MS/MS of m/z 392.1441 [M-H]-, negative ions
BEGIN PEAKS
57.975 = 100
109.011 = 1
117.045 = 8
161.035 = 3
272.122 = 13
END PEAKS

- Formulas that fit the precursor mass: C22H23N3O2S (+0.7 ppm), C17H26F2NO5P (-0.7 ppm), C17H18F3N7O (-2.8 ppm), C13H29ClFN3O5S (+3.4 ppm), C20H28NO3PS (-3.5 ppm); 58 CHNOPSFCl formulas within 5 ppm
- What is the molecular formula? C22H23N3O2S
- Give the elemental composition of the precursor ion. C22H22N3O2S-
- Fragmentation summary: 272.122 C15H18N3S-; 57.975 CNS-
- Resolved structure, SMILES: N1=C(Nc2cccc(C)c2)C2(CCCCC2)N(c2cccc(C(=O)O)c2)C1=S
- Known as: 3-{4-[(3-methylphenyl)imino]-2-thioxo-1,3-diazaspiro[4.5]dec-1-yl}benzoic acid
- MS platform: Orbitrap ID-X
- CE: NCE 60%
